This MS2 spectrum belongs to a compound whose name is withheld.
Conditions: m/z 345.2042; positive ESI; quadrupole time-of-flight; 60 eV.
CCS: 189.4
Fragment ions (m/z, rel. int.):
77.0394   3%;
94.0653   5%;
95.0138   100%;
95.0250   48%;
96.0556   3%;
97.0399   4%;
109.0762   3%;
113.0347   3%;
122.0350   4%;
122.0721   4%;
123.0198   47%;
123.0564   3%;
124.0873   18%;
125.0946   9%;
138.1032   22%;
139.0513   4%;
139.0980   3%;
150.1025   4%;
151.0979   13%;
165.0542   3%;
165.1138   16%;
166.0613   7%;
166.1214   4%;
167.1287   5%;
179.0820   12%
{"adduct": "[M+H]+", "neutral_mass": "344.1961", "precursor_ion": "C17H25N6O2+", "fragments": "138.1032 C7H12N3+, 123.0198 C5H3N2O2+, 95.0250 C4H3N2O+", "formula": "C17H24N6O2", "smiles": "CCCCn1nc(C(=O)N2CCn3c(nnc3C(C)C)C2)ccc1=O"}
